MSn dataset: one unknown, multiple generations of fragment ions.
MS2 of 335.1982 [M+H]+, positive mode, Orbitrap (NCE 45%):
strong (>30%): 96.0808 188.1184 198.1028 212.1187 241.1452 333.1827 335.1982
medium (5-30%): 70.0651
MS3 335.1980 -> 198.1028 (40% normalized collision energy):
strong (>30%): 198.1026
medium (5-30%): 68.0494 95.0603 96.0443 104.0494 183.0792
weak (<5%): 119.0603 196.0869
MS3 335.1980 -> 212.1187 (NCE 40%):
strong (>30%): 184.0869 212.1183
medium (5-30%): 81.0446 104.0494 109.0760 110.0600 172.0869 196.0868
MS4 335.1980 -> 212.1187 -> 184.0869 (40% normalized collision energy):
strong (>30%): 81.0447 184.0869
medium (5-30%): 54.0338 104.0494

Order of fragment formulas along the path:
C19H23N6+ -(C7H11N3)-> C12H12N3+
C19H23N6+ -(C6H9N3)-> C13H14N3+ -(C2H4)-> C11H10N3+
Predicted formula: C19H22N6
Resolved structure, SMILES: c1ccccc1-c1n[nH]c(C2CCN(Cc3nccc(C)n3)CC2)n1
